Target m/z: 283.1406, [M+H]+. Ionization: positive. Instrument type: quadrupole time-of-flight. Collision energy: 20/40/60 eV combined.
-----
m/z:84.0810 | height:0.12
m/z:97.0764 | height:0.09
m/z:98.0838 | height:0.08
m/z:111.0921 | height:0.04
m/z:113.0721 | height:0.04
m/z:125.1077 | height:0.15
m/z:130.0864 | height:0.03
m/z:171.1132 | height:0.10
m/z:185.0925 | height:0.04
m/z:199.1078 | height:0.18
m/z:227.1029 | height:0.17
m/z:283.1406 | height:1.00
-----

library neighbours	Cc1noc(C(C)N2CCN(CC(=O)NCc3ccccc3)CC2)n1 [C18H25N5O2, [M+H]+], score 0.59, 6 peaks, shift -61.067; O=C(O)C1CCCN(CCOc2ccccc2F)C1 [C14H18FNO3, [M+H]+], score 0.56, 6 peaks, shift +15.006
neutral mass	282.1328
formula	C12H18N4O4
fragments	199.1078 C9H15N2O3+, 171.1132 C8H15N2O2+, 125.1077 C7H13N2+, 97.0764 C5H9N2+, 84.0810 C5H10N+
smiles	Cc1noc(COCC(=O)N2CCCNC(=O)C2C)n1
